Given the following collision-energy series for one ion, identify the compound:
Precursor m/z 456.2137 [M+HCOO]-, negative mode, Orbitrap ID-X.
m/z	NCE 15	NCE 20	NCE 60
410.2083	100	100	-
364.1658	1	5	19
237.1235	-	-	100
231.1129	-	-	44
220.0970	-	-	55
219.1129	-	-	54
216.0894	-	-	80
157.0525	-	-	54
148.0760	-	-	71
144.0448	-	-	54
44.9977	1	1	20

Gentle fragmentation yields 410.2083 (C23H28N3O4-) as the main ion, while stronger fragmentation makes 237.1235 (C12H17N2O3-) the main ion.
Fragment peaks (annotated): 410.2083 C23H28N3O4-; 364.1658 C21H22N3O3-; 237.1235 C12H17N2O3-; 231.1129 C13H15N2O2-; 220.0970 C12H14NO3-; 219.1129 C12H15N2O2-; 157.0525 C10H7NO-; 148.0760 C9H10NO-. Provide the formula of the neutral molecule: C23H29N3O4. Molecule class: Indoles and derivatives. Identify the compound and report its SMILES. c1(C)c(CCC(=O)NCCc2c[nH]c3ccc(OC)cc23)[nH]c(C)c1C(=O)OCC. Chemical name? ETHYL 5-(2-{[2-(5-METHOXY-1H-INDOL-3-YL)ETHYL]CARBAMOYL}ETHYL)-2,4-DIMETHYL-1H-PYRROLE-3-CARBOXYLATE.
